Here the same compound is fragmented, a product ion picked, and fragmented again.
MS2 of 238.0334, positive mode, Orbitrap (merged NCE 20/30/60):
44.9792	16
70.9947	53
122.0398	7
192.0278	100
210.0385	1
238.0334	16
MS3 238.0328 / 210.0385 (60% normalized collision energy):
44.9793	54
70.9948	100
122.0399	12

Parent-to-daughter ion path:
C11H9FNO2S+, minus CO gives C10H9FNOS+
{"adduct": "[M+H]+", "formula": "C11H8FNO2S", "smiles": "O=C(O)Cc1csc(-c2ccc(F)cc2)n1"}
